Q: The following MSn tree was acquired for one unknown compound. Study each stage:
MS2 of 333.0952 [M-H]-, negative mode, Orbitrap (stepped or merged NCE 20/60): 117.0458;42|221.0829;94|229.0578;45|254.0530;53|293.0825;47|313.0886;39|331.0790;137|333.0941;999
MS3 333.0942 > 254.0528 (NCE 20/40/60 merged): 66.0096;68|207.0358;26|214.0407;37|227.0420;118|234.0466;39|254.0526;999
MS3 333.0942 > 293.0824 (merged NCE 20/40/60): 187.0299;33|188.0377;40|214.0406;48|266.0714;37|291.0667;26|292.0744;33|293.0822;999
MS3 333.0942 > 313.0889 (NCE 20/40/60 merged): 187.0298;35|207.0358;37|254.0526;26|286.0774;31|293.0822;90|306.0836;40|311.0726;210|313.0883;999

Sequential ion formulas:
C19H11F2N4- -(C5H5N)-> C14H6F2N3-
C19H11F2N4- -(F2H2)-> C19H9N4-
C19H11F2N4- -(FH)-> C19H10FN4-
Question: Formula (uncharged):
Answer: C19H12F2N4
Question: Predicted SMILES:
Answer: Fc1ccc(Nc2nc(-c3ccncc3)nc3ccccc23)cc1F
